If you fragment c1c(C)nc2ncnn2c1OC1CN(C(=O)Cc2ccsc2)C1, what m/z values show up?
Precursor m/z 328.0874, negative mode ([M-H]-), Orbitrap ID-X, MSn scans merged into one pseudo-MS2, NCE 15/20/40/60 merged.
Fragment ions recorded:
- SMALL (0-5%): 66.010, 162.067 [C8H8N3O-]
- MEDIUM (5-30%): 67.030, 165.013
- LARGE (30-100%): 41.014, 204.089 [C9H10N5O-]
